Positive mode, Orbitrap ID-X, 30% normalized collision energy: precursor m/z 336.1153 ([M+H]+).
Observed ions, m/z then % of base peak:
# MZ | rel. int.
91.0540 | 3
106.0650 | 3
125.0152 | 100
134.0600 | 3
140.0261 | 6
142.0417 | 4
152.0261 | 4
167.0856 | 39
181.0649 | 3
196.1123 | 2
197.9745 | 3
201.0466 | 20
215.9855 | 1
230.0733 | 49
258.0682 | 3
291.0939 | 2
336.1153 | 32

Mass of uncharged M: 335.1077. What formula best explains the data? C21H18ClNO. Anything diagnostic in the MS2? 125.0152 = chlorobenzyl, 91.0540 = benzyl/tropylium. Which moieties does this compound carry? amide, benzene ring, aryl chloride. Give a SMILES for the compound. O=C(NCc1ccccc1Cl)C(c1ccccc1)c1ccccc1.
